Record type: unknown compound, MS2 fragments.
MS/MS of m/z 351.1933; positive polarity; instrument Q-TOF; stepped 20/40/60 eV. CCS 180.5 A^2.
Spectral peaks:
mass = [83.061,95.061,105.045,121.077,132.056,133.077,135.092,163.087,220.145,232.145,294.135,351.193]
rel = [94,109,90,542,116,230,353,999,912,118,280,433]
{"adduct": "[M+H]+", "formula": "C19H22N6O", "smiles": "c1ccnc(C#N)c1NCC1CCC(=O)N(C2CC2)C1c1nccn1C"}
